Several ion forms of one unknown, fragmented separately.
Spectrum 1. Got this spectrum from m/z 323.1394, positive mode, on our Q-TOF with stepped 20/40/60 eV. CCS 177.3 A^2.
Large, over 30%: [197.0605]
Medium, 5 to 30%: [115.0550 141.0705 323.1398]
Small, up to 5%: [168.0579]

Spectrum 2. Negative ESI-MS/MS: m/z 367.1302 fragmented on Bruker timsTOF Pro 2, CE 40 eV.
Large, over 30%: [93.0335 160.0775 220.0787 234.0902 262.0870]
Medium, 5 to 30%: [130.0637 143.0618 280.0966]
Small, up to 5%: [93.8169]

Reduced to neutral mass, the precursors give 322.1321 from 323.1394 as [M+H]+; 322.1320 from 367.1302 as [M+HCOO]-.
{"formula": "C19H18N2O3", "fragments": "from the [M+H]+ precursor, 197.0605 C13H9O2+, 141.0705 C11H9+", "smiles": "c1ccc(C(=O)N2CCC(O)(CC#N)C2)c(Oc2ccccc2)c1", "name": "2-[3-hydroxy-1-(2-phenoxybenzoyl)pyrrolidin-3-yl]acetonitrile"}
